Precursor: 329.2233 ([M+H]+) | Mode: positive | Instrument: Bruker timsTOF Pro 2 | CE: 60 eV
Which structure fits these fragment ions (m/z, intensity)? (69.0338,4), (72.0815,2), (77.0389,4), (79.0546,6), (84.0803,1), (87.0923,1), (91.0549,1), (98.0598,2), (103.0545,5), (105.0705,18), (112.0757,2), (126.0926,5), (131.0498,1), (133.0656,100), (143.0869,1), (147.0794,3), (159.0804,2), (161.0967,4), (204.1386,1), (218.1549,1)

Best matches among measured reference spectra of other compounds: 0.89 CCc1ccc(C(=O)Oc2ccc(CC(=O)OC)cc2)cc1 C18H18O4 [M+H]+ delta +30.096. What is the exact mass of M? 328.2151. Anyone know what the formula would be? C20H28N2O2. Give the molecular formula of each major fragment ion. 161.0967 C11H13O+, 133.0656 C9H9O+, 126.0926 C7H12NO+, 105.0705 C8H9+, 103.0545 C8H7+, 79.0546 C6H7+, 77.0389 C6H5+, 69.0338 C4H5O+. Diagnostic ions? 77.0389 = phenyl. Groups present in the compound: amide; tertiary amine; benzene ring. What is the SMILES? O=C(C1CC1)N1CCCN(CCCc2ccc3c(c2)CCO3)CC1.
